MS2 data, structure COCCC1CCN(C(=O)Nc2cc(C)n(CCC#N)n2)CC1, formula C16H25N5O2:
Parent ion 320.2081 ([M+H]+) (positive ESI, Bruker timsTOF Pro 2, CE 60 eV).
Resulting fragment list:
{"mz": 124.051, "int": 100} = C5H6N3O+
{"mz": 112.113, "int": 85} = C7H14N+
{"mz": 96.056, "int": 27} = C4H6N3+
{"mz": 84.081, "int": 17} = C5H10N+
{"mz": 136.051, "int": 17} = C6H6N3O+
{"mz": 70.065, "int": 9} = C4H8N+
{"mz": 95.086, "int": 9} = C7H11+
{"mz": 67.055, "int": 7} = C5H7+
{"mz": 82.066, "int": 6} = C5H8N+
{"mz": 79.054, "int": 6} = C6H7+
{"mz": 96.083, "int": 5} = C6H10N+
{"mz": 93.070, "int": 5} = C7H9+
Ion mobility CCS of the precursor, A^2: 185.7
